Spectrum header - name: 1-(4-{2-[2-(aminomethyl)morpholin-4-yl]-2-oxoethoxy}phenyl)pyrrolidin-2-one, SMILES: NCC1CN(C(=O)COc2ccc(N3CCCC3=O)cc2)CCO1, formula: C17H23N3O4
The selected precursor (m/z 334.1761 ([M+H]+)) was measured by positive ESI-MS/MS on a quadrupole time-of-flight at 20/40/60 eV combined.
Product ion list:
> 30 %: 334.1767 [C17H24N3O4+]. 5–30 %: 100.0764 [C5H10NO+], 122.0605 [C7H8NO+], 176.0713 [C10H10NO2+], 177.0789 [C10H11NO2+], 190.0871 [C11H12NO2+]. ≤ 5 %: 160.0758 [C10H10NO+], 162.0926 [C10H12NO+].
CCS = 169.8
